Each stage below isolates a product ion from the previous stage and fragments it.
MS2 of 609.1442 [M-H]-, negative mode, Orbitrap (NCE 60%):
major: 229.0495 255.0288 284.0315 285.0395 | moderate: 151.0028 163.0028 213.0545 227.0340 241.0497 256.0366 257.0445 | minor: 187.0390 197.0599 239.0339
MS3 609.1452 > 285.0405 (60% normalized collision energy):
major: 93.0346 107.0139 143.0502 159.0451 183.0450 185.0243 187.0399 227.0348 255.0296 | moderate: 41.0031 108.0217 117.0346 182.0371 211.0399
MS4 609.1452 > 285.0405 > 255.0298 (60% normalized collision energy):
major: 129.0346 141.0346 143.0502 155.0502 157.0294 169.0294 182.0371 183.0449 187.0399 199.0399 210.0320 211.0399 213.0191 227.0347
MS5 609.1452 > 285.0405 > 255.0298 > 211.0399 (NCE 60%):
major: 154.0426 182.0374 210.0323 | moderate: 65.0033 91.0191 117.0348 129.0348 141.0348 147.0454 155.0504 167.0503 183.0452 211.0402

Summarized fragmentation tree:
C27H29O16- -(C12H20O10)-> C15H9O6- -(CH2O)-> C14H7O5- -(CO2)-> C13H7O3-
Proposed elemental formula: C27H30O16. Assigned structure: O=c1c(OC2OC(COC3OC(CO)C(O)C(O)C3O)C(O)C(O)C2O)c(-c2ccc(O)cc2)oc2cc(O)cc(O)c12. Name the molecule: Kaempferol 3-O-gentiobioside.
